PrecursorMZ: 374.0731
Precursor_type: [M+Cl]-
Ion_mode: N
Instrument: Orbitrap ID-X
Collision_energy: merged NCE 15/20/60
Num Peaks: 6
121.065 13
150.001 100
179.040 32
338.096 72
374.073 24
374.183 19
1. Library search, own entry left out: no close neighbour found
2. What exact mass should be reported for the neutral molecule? 339.1041
3. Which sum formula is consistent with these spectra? C18H17N3O2S
4. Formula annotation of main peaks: 338.096 C18H16N3O2S-
5. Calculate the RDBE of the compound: 12
6. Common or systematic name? N-(4-{[(5-PHENYL-1,3,4-OXADIAZOL-2-YL)METHYL]SULFANYL}PHENYL)PROPANAMIDE
7. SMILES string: CCC(=O)Nc1ccc(SCc2nnc(-c3ccccc3)o2)cc1
